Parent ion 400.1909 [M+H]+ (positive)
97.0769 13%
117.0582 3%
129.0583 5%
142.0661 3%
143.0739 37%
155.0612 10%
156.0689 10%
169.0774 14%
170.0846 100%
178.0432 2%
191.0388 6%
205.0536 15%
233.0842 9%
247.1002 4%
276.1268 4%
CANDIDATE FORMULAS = C21H26ClN5O (+2.6 ppm), C16H26FN7O2S (-4.1 ppm), C14H29N3O10 (-4.2 ppm), C24H22FN5 (-5.8 ppm), C21H23F2N5O (-8.6 ppm); 85 CHNOPSFCl formulas within 10 ppm
FORMULA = C21H26ClN5O
PRECURSOR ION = C21H27ClN5O+
SMILES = C1N(C(=O)C(N)CCCC#N)Cc2cnn(-c3ccccc3Cl)c2CC1(C)C
INSTRUMENT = Bruker timsTOF Pro 2
COLLISION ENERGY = 60 eV
CCS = 196.7
